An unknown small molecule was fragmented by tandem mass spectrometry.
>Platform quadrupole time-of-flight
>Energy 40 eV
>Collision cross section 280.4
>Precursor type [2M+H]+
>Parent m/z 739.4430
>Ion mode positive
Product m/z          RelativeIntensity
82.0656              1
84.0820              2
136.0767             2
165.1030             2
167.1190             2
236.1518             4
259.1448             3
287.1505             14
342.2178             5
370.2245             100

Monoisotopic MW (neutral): 369.2165. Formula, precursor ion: C40H55N10O4+. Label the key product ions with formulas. 370.2245 C20H28N5O2+, 287.1505 C15H19N4O2+, 236.1518 C11H18N5O+. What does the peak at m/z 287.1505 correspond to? C15H19N4O2+. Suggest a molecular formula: C20H27N5O2. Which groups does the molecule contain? amide, secondary amine, benzene ring, piperidine, morpholine. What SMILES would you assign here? C1CC(n2nnc(C(=O)N3CCOC(C)(c4ccccc4)C3)c2C)CCN1.
